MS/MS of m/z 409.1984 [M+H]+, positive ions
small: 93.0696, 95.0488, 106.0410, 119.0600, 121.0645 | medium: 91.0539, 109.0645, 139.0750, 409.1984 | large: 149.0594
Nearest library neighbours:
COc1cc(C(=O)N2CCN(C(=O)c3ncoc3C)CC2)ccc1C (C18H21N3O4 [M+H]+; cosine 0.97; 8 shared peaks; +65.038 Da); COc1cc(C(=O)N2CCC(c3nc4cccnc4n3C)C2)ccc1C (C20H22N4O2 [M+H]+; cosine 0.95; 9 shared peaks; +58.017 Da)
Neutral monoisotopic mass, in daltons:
408.1910
What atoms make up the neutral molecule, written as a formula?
C21H24N6O3
Product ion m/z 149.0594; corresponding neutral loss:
C12H16N6O
Substructures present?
amide; methoxy; benzene ring; piperazine; pyrimidine
Inferred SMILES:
COc1cc(C(=O)N2CCN(C(=O)c3nc4nc(C)cc(C)n4n3)CC2)ccc1C
Instrument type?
Orbitrap ID-X
CE:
merged NCE 20/30/60
